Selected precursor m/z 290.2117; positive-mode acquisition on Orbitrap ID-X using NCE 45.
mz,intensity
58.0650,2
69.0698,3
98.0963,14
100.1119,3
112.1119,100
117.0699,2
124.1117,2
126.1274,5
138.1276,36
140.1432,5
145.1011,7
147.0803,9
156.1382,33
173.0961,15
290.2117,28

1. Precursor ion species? [M+H]+
2. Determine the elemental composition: C18H27NO2
3. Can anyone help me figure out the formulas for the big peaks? 173.0961 C12H13O+, 156.1382 C9H18NO+, 138.1276 C9H16N+, 112.1119 C7H14N+, 98.0963 C6H12N+
4. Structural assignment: CC1CCCN(CC(O)COc2ccc3c(c2)CCC3)C1
